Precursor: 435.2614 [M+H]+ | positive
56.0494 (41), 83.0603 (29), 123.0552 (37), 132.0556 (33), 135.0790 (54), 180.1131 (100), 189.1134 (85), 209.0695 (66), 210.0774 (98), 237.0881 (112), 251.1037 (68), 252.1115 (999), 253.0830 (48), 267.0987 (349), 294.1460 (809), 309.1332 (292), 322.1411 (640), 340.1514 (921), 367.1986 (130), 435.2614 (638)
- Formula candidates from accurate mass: C23H30N8O (-0.3 ppm), C15H34N10O3S (+1.2 ppm), C21H39ClN2O5 (-1.4 ppm); 37 CHNOPSFCl formulas within 5 ppm
- What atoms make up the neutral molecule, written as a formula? C23H30N8O
- Fragment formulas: 322.1411 C16H16N7O+; 309.1332 C15H15N7O+; 294.1460 C15H16N7+
- What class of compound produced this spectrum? Organoheterocyclic compounds > Diazinanes > Piperazines
- Structural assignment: CN(C)C(=O)c1cc2cnc(Nc3ccc(N4CCNCC4)cn3)nc2n1C1CCCC1
- What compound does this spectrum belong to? Ribociclib
- Instrument: Orbitrap ID-X, MSn scans merged into one pseudo-MS2
- Collision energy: merged NCE 20/40/45/60
